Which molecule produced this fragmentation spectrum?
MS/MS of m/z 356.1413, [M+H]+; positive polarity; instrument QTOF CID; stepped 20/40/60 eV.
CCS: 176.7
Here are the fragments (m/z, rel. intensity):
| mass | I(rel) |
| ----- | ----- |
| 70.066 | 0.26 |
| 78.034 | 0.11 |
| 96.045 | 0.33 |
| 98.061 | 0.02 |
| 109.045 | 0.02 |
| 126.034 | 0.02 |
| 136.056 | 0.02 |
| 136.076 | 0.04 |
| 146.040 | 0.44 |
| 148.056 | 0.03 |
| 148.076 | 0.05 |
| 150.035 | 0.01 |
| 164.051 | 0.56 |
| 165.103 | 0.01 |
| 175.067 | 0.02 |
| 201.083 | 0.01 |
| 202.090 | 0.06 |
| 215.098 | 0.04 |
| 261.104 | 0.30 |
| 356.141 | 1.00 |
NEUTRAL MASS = 355.1332
PRECURSOR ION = C19H19FN3O3+
FRAGMENTS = 261.104 C14H14FN2O2+, 202.090 C12H11FN2+, 164.051 C9H7FNO+, 148.076 C9H10NO+, 146.040 C9H5FN+, 96.045 C5H6NO+, 78.034 C5H4N+, 70.066 C4H8N+
DIAGNOSTIC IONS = 109.045 = fluorobenzyl, 70.066 = pyrrolinium (proline/pyrrolidine immonium)
FORMULA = C19H18FN3O3
RDBE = 12
GROUPS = amide; lactam; benzene ring; pyridine; pyrrolidine; aryl fluoride
SMILES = O=C1CC(C(=O)N2CCC(Oc3ccccn3)C2)c2ccc(F)cc2N1
NAME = 7-fluoro-4-[3-(pyridin-2-yloxy)pyrrolidine-1-carbonyl]-1,2,3,4-tetrahydroquinolin-2-one
